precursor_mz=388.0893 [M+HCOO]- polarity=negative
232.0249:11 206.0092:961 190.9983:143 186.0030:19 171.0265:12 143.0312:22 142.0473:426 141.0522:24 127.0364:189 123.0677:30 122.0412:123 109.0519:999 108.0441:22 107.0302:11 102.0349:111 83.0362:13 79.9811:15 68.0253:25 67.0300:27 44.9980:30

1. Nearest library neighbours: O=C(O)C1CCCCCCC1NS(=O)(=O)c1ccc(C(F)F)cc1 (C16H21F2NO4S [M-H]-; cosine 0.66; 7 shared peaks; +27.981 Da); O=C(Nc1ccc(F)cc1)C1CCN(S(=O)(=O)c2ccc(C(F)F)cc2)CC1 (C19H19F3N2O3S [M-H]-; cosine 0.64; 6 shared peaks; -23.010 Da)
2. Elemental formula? C13H15F2N5O2S
3. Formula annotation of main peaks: 206.0092 C7H6F2NO2S-, 190.9983 C7H5F2O2S-, 127.0364 C7H5F2-, 109.0519 C4H5N4-
4. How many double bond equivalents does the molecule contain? 8
5. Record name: 1-[3-(difluoromethyl)benzenesulfonyl]-4-(1H-1,2,4-triazol-3-yl)piperazine
6. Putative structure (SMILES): O=S(=O)(c1cccc(C(F)F)c1)N1CCN(c2ncn[nH]2)CC1
7. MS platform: Orbitrap ID-X
8. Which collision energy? NCE 60
